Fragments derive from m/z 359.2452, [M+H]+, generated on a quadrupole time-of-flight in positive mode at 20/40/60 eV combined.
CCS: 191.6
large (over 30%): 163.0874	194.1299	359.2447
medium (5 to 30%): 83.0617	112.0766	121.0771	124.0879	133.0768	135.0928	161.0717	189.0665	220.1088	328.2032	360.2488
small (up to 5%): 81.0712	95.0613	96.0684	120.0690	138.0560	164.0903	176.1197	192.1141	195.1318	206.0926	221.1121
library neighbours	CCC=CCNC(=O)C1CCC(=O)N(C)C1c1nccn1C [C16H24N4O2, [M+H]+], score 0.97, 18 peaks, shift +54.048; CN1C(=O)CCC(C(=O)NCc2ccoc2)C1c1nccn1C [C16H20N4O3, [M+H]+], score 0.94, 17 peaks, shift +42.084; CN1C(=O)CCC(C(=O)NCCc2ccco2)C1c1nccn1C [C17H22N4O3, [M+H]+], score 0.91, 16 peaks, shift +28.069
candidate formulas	C12H32ClFN8O (+2.1 ppm), C20H30N4O2 (+2.9 ppm), C15H30F4N4O (+6.6 ppm); 22 CHNOPSFCl formulas within 10 ppm
formula	C20H30N4O2
fragments	220.1088 C11H14N3O2+; 194.1299 C10H16N3O+; 163.0874 C9H11N2O+
smiles	CN1C(=O)CCC(C(=O)NCCC2=CCCCCC2)C1c1nccn1C
